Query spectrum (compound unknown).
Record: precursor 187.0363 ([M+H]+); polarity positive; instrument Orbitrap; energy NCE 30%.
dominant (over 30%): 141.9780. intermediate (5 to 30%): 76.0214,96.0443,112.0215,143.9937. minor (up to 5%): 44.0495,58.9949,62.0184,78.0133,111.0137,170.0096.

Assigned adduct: [M+H]+. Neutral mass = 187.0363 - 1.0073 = 186.0290 Da.
Formula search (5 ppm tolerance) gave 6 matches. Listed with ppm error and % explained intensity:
C7H10N2S2 +2.6 ppm, 95%
C4H11FN2OS2 -3.5 ppm, 17%
C6H12ClFOS +4.7 ppm, 2%
C12H4F2 +4.9 ppm, 0%
With C7H10N2S2, the peak at m/z 141.9780 becomes C5H4NS2+; with C4H11FN2OS2 it stays unassigned.
C7H10N2S2 is favoured by the fragmentation data (+2.6 ppm; RDBE 4).
MS2 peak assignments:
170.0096 C7H8NS2+, loss of ammonia (H3N)
143.9937 C5H6NS2+, loss of C2H5N
141.9780 C5H4NS2+, loss of C2H7N
112.0215 C5H6NS+, loss of C2H5NS
76.0214 C2H6NS+, loss of C5H5NS
Substructure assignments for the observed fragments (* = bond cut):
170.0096 *CCSSc1ccccn1
143.9937 *SSc1ccccn1
141.9780 *SSc1ccccn1
112.0215 *Sc1ccccn1
The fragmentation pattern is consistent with NCCSSc1ccccn1, formula C7H10N2S2.
Isomers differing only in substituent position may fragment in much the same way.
